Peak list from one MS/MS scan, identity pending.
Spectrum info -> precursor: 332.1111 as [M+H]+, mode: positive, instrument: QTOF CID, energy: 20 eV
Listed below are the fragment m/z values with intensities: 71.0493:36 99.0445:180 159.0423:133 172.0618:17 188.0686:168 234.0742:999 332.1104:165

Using [M+H]+, the arithmetic 332.1111 - 1.0073 gives 331.1038 Da for M.
formula_candidates=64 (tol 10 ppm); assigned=C15H16F3NO4; error=+2.1 ppm; rdbe=7
The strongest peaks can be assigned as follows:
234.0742 C10H11F3NO2+, loss of C5H6O2
188.0686 C9H9F3N+, loss of C6H8O4
159.0423 C8H6F3+, loss of C7H11NO4
99.0445 C5H7O2+, loss of C10H10F3NO2
71.0493 C4H7O+, loss of C11H10F3NO3
Structural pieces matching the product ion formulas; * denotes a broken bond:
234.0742 *N(CC(=O)O)Cc1ccc(C(F)(F)F)cc1
188.0686 *CN(*)Cc1ccc(C(F)(F)F)cc1
159.0423 *Cc1ccc(C(F)(F)F)cc1
99.0445 *C(=O)C1CCOC1
Answer: C15H16F3NO4, O=C(O)CN(Cc1ccc(C(F)(F)F)cc1)C(=O)C1CCOC1
